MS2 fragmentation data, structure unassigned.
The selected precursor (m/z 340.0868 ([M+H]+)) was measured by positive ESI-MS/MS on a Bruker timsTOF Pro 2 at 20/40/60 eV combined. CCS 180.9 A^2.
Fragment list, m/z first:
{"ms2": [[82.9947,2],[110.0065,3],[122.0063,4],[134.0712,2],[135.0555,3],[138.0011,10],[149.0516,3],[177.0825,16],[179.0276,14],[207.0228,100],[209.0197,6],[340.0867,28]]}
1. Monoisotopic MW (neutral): 339.0790
2. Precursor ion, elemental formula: C16H14N5O2S+
3. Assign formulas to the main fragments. 207.0228 C9H7N2O2S+, 179.0276 C8H7N2OS+
4. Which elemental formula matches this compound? C16H13N5O2S
5. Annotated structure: Cc1c(C(=O)Nc2nc3ccccc3[nH]2)sc2ncn(C)c(=O)c12
